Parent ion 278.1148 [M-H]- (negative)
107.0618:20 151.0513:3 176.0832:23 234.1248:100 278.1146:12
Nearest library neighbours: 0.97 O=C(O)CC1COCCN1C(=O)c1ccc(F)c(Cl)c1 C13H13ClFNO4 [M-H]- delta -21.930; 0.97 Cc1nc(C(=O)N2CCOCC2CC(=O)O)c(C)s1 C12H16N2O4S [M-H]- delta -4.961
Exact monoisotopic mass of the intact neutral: 279.1219
What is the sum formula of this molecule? C13H17N3O4
Can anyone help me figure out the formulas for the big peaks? 234.1248 C12H16N3O2-, 176.0832 C9H10N3O-, 107.0618 C6H7N2-
Proposed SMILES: Cc1ncc(C(=O)N2CCOCC2CC(=O)O)c(C)n1
Instrument: Bruker timsTOF Pro 2
Which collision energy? 20 eV
CCS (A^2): 166.0
